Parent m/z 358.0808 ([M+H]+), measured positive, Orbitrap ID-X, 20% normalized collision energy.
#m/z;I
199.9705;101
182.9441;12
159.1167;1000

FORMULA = C19H20BrNO
SMILES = CC(NC(=O)c1ccc(Br)cc1)c1ccc2c(c1)CCCC2
